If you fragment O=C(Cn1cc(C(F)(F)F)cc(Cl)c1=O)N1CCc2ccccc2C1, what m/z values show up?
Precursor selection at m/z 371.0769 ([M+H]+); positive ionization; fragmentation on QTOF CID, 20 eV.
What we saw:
strong (>30%): 237.9882 [C8H4ClF3NO2+] 134.0968 [C9H12N+]
medium (5-30%): 209.9941 [C7H4ClF3NO+]
